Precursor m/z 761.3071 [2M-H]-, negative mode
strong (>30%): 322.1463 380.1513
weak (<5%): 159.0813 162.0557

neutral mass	381.1576
formula	C22H23NO5
groups	carboxylic acid, amide, benzene ring, furan
smiles	Cc1ccc(C)c2c(C)c(C(=O)NCCc3ccc(OCC(=O)O)cc3)oc12
instrument	Bruker timsTOF Pro 2
collision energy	stepped 20/40/60 eV
ccs	256.4
